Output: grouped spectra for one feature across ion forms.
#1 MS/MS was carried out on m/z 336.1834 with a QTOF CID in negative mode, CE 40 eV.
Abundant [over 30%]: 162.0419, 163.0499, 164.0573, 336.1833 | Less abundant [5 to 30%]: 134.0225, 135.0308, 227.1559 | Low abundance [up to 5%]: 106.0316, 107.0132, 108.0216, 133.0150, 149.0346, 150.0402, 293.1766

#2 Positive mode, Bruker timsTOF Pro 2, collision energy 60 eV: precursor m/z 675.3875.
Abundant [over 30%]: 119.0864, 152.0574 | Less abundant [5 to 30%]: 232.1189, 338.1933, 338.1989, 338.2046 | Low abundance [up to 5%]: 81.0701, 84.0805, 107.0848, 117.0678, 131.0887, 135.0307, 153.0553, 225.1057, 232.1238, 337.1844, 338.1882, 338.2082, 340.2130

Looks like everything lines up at 337.1907 from 336.1834 as [M-H]-, 337.1901 from 675.3875 as [2M+H]+ neutral.
Based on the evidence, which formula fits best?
C19H23N5O
Formula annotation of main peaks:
from the [2M+H]+ precursor, 338.1989 C19H24N5O+, 232.1189 C11H14N5O+, 152.0574 C5H6N5O+, 135.0307 C5H3N4O+, 119.0864 C9H11+
What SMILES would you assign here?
Cc1ccc(C2(CNc3nc4[nH]ncc4c(=O)[nH]3)CCCC2)c(C)c1
